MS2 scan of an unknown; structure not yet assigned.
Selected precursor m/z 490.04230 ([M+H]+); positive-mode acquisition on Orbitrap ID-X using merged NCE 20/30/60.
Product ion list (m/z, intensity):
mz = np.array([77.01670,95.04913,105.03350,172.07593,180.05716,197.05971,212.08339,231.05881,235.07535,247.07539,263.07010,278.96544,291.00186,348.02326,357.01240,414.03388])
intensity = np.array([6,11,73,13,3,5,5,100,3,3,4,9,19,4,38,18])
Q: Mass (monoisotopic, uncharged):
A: 489.0358
Q: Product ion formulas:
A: 414.03388 C20H17BrNO4+; 357.01240 C18H14BrO3+; 231.05881 C12H11N2OS+; 172.07593 C11H10NO+; 77.01670 CH5N2S+
Q: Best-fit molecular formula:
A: C21H20BrN3O4S
Q: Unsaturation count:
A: 13
Q: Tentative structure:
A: COc1cc(C2NC(=S)NC(c3ccccc3)=C2C(C)=O)cc(Br)c1OCC(N)=O
